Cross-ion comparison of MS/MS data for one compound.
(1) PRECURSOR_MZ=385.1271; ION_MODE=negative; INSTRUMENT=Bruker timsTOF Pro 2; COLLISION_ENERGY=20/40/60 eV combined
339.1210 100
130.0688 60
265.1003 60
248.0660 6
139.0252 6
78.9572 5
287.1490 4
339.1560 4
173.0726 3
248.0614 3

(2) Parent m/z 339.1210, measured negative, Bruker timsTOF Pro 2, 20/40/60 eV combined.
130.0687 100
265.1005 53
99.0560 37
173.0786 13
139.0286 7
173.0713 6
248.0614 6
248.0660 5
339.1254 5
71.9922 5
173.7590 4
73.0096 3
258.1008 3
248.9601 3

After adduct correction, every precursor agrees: 340.1289 from 385.1271 as [M+HCOO]-, 340.1283 from 339.1210 as [M-H]-.
What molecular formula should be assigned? C16H24N2O2S2
Determine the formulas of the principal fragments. from the [M+HCOO]- precursor, 339.1210 C16H23N2O2S2-; 265.1003 C13H17N2O2S-; 248.0660 C9H16N2O2S2-; 248.0614 C12H12N2O2S-; 130.0688 C6H12NS-
Structure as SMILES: CC1CN(C(=O)NCCS(=O)Cc2ccccc2)CC(C)S1
Putative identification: 2,6-dimethyl-N-(2-phenylmethanesulfinylethyl)thiomorpholine-4-carboxamide
